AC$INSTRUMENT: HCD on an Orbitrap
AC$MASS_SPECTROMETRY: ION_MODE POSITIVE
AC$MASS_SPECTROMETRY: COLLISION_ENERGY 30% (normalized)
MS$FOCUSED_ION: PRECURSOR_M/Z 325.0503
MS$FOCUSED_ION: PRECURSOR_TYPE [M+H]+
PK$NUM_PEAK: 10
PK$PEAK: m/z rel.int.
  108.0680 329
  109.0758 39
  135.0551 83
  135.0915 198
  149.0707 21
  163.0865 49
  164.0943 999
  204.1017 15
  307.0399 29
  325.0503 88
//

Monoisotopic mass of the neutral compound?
324.0432
Formulas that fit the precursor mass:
C15H14Cl2N2O2 (-0.6 ppm), C8H13ClF4N4OS (-1.4 ppm), C8H11Cl2FN8O (+4.1 ppm); 53 CHNOPSFCl formulas within 5 ppm
What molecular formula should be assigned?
C15H14Cl2N2O2
What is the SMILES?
Cc1ccnc(NC(=O)C(C)Oc2ccc(Cl)cc2Cl)c1
